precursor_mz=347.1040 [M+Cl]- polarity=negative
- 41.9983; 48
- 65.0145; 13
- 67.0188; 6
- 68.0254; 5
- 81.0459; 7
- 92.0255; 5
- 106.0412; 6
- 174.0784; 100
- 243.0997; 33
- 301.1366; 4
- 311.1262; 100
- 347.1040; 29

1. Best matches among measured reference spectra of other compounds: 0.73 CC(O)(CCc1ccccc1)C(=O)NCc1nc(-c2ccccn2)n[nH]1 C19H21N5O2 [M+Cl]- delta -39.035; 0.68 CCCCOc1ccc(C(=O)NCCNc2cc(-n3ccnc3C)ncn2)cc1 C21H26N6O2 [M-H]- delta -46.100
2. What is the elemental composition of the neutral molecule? C15H16N6O2
3. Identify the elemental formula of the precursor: C15H16ClN6O2-
4. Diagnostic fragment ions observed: 41.9983 = cyanate
5. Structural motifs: amide, furan, imidazole, pyrimidine
6. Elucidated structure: c1(C(=O)NCCNc2cc(-n3ccnc3C)ncn2)ccco1
7. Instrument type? Orbitrap ID-X, MSn scans merged into one pseudo-MS2
8. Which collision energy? merged NCE 15/20/40/60
